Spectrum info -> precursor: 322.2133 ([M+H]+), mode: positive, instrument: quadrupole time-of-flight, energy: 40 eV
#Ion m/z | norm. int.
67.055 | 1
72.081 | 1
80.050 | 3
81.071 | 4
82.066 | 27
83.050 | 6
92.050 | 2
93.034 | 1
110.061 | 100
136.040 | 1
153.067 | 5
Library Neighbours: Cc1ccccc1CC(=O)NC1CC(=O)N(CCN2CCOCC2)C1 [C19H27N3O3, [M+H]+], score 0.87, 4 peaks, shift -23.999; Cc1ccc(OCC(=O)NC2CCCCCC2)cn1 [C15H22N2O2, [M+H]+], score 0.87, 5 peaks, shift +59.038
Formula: C17H27N3O3
Smiles: O=C(NCC(c1ccco1)N1CCCC1)NC1CCC(O)CC1
